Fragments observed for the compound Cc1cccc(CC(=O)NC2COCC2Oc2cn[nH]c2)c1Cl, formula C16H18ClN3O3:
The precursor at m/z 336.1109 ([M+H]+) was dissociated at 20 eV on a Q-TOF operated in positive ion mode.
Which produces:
high [over 30%]:
170.093, 336.111
mid [5 to 30%]:
135.056, 139.031, 153.066, 184.053
low [up to 5%]:
126.067, 143.082, 152.082, 318.101
CCS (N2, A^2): 171.2
